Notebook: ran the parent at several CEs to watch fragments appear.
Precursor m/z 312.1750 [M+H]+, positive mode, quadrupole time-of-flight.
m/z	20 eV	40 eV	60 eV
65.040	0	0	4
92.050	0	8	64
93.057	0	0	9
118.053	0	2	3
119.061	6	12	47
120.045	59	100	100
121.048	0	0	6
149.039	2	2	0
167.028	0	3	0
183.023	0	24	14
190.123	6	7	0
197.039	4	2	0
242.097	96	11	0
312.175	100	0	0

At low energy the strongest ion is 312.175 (C15H26N3O2S+), but at high energy 120.045 (C7H6NO+) outgrows it.
Annotate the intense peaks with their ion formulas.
242.097 C10H16N3O2S+, 120.045 C7H6NO+, 92.050 C6H6N+
Suggest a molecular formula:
C15H25N3O2S
Structure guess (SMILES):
CN(C)S(C)(=O)=NC(=O)c1ccc(NCC(C)(C)C)cc1
